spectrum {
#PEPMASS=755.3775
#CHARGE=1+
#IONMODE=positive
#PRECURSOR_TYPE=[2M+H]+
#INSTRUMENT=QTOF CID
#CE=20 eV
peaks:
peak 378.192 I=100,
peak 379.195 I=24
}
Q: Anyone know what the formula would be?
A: C21H23N5O2
Q: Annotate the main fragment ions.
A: 378.192 C21H24N5O2+
